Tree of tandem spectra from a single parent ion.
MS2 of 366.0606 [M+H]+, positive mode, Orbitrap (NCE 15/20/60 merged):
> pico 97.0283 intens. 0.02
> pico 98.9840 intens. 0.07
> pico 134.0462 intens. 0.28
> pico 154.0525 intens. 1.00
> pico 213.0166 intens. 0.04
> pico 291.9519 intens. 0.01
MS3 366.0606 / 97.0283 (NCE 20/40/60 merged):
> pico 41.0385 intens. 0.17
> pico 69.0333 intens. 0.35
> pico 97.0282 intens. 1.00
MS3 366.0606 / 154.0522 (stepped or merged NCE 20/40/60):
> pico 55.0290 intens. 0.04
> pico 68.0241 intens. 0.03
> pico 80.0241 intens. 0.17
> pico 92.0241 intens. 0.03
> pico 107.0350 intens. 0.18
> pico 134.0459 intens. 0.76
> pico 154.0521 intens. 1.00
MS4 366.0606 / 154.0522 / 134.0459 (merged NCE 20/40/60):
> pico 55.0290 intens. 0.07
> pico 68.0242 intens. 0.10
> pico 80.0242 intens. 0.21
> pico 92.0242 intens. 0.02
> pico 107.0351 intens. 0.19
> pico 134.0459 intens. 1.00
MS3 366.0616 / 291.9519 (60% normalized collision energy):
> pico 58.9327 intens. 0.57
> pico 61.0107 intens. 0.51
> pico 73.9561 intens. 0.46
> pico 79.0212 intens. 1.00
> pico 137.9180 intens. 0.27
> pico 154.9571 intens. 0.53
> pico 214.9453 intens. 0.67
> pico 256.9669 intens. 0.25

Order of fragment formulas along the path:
C10H14FN5O7P+, minus C5H9FN5O5P gives C5H5O2+
C10H14FN5O7P+, minus C5H9O7P gives C5H5FN5+, minus FH gives C5H4N5+
Elemental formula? C10H13FN5O7P
Any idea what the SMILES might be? Nc1nc(F)nc2c1ncn2C1OC(COP(=O)(O)O)C(O)C1O
Which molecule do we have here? fludarabine phosphate
